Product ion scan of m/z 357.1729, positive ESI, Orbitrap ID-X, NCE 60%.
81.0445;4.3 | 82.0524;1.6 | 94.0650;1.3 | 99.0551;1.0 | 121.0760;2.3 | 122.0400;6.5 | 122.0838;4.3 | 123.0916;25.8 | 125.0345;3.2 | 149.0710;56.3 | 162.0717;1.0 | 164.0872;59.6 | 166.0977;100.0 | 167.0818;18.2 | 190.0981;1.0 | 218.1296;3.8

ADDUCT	[M+H]+
CANDIDATE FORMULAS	C18H28O5S (-0.3 ppm), C14H24F4N4S (-0.4 ppm), C10H23F2N8O2P (+1.8 ppm), C19H21FN4O2 (+2.2 ppm), C11H26ClFN8S (-4.9 ppm); 32 CHNOPSFCl formulas within 5 ppm
FORMULA	C19H21FN4O2
FRAGMENTS	166.0977 C8H12N3O+; 164.0872 C10H11FN+; 149.0710 C8H9N2O+
GROUPS	amide, lactam, benzene ring, imidazole, aryl fluoride
SMILES	O=C(NC1CCCN(c2ccccc2F)C1=O)c1cnc2n1CCCC2
